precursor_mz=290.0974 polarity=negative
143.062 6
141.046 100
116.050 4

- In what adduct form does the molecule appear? [M-H]-
- Deduce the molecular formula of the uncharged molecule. C14H17N3O2S
- MS2 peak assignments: 143.062 C9H7N2-; 141.046 C9H5N2-
- Which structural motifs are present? sulfonamide, benzene ring, pyridine, piperidine
- Suggested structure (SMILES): O=S(=O)(Nc1cnc2ccccc2c1)N1CCCCC1
- Instrument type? Bruker timsTOF Pro 2
- CE: 60 eV
- CCS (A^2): 166.7
